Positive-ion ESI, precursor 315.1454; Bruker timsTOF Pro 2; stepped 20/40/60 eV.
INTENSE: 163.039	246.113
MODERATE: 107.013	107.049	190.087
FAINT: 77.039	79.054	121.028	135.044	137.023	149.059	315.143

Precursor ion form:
[M+H]+
Which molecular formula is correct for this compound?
C16H18N4O3
Neutral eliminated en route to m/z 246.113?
C2H3N3
Groups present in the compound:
amide, benzene ring, pyrrolidine
Structure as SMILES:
O=C(c1cccc2c1OCCO2)N1CCCC1Cn1ccnn1
